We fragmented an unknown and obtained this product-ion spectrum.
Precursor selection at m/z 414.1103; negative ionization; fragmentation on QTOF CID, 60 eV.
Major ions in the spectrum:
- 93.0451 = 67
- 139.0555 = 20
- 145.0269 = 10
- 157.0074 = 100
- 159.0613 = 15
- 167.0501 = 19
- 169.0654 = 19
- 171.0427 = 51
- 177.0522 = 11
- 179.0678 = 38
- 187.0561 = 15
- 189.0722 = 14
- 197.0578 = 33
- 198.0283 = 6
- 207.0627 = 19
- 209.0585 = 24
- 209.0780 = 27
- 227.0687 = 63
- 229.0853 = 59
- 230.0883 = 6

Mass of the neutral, [M-H]- basis: 414.1103 + 1.0073 = 415.1176 Da
Of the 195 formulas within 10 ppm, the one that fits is C18H20F3N3O3S (-0.4 ppm, RDBE 9).
Interpretation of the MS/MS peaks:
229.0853 C12H12F3O-, loss of C6H7N3O2S
227.0687 C12H10F3O-, loss of C6H9N3O2S
197.0578 C11H8F3-, loss of C7H11N3O3S
179.0678 C11H9F2-, loss of C7H10FN3O3S
171.0427 C9H6F3-, loss of C9H13N3O3S
157.0074 C5H5N2O2S-, loss of C13H14F3NO
93.0451 C5H5N2-, loss of C13H14F3NO3S
In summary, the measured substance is NS(=O)(=O)c1cccnc1NCC1(c2cccc(C(F)(F)F)c2)CCOCC1, of composition C18H20F3N3O3S.
